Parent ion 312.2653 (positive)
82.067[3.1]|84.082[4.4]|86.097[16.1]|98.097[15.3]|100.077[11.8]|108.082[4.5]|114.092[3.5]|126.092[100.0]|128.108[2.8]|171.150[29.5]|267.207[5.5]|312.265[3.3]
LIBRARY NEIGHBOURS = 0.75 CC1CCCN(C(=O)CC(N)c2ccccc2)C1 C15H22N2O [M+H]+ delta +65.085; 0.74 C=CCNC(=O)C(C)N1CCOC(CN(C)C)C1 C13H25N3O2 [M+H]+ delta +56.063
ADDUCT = [M+H]+
CANDIDATE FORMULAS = C17H33N3O2 (+2.4 ppm), C10H30FN9O (+7.4 ppm), C12H31F2N7 (-9.2 ppm)
FORMULA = C17H33N3O2
FRAGMENTS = 171.150 C9H19N2O+, 126.092 C7H12NO+, 100.077 C5H10NO+, 98.097 C6H12N+, 86.097 C5H12N+
RDBE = 3
SMILES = CC(C(=O)N(C)C1CCCCC1)N1CCOC(CN(C)C)C1
INSTRUMENT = Bruker timsTOF Pro 2
COLLISION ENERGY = 40 eV
CCS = 175.4
